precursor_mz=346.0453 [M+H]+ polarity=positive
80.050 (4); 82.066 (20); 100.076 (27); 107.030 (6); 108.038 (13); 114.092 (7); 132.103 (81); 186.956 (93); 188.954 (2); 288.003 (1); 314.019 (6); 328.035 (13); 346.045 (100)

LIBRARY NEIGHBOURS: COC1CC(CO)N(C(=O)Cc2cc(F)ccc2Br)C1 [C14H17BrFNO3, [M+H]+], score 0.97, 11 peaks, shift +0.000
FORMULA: C14H17BrFNO3
GROUPS: amide; alcohol; methoxy; benzene ring; pyrrolidine; aryl fluoride; aryl bromide
SMILES: COC1CC(CO)N(C(=O)Cc2ccc(F)c(Br)c2)C1
INSTRUMENT: Bruker timsTOF Pro 2
COLLISION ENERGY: stepped 20/40/60 eV
CCS: 168.7
